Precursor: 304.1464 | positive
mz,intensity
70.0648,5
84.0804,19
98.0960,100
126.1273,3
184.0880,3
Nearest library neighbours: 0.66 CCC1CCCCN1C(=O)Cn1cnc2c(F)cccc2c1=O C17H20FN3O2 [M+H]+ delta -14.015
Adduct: [M+H]+
Candidate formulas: C18H22ClNO (+0.4 ppm), C8H20ClF2N7O (+1.8 ppm), C15H23ClFNO2 (-3.3 ppm); 15 CHNOPSFCl formulas within 5 ppm
Determine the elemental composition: C18H22ClNO
Q: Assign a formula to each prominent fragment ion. 98.0960 C6H12N+, 84.0804 C5H10N+, 70.0648 C4H8N+
Diagnostic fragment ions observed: 84.0804 = tetrahydropyridinium (piperidine type)
Assigned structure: C1CCCN(CCCOc2ccc(Cl)c3ccccc23)C1
Instrument: Orbitrap ID-X
CE: NCE 60%
